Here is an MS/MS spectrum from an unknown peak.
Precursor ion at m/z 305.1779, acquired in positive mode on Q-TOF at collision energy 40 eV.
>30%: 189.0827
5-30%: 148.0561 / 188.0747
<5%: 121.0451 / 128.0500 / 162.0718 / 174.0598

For [M+H]+ the neutral molecule weighs 305.1779 - 1.0073 = 304.1706.
10 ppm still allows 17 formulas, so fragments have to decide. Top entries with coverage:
C16H21FN4O +2.2 ppm, 99%
C19H20N4 +6.0 ppm, 1%
C9H18F2N10 +7.3 ppm, 89%
C11H24N6O2S +8.1 ppm, 86%
Fragments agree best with C16H21FN4O, which has 8 rings plus double bonds and a +2.2 ppm error.
Going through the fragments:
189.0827 C11H10FN2+, loss of C5H12N2O
188.0747 C11H9FN2+, loss of C5H13N2O
These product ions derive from O=C(NCC(C)C)NC(c1cccc(F)c1)c1nccn1C, molecular formula C16H21FN4O.
Be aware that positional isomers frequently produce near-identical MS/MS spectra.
